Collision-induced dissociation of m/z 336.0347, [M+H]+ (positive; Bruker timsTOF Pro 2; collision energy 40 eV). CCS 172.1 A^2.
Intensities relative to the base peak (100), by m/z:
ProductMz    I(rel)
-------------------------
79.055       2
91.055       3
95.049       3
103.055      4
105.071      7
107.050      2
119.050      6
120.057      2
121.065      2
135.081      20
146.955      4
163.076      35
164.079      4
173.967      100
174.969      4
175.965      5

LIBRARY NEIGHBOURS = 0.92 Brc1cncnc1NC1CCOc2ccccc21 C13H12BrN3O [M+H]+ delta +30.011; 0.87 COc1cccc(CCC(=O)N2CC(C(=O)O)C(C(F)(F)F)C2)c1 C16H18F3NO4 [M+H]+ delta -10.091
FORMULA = C14H14BrN3O2
FRAGMENTS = 173.967 C4H5BrN3+, 163.076 C10H11O2+, 135.081 C9H11O+
SMILES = COc1ccc2c(c1)OCCC2Nc1ncncc1Br
